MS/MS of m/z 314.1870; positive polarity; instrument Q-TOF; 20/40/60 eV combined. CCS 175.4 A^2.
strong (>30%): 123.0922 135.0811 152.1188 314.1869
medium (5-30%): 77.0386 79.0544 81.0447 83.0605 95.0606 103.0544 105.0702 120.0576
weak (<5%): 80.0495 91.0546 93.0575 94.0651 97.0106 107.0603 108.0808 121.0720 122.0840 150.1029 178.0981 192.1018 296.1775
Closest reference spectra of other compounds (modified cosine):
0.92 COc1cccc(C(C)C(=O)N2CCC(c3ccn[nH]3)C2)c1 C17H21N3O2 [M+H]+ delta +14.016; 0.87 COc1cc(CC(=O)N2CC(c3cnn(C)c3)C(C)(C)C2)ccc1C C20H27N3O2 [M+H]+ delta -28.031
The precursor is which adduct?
[M+H]+
Formula:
C18H23N3O2
Exercise: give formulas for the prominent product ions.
152.1188 C8H14N3+, 135.0811 C9H11O+, 123.0922 C7H11N2+, 105.0702 C8H9+, 83.0605 C4H7N2+
How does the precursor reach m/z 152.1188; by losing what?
C10H10O2
Putative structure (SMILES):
[nH]1ncc2c1C(C)(C)CN(C(=O)C(C)c1cccc(OC)c1)C2
